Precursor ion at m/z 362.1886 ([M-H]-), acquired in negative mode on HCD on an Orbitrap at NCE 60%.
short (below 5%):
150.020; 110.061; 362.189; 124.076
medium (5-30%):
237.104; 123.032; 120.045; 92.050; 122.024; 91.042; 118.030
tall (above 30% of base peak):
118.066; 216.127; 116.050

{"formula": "C22H25N3O2", "smiles": "O=C(CCC1CCNC1)Nc1ccc(C(=O)N2CCc3ccccc32)cc1"}
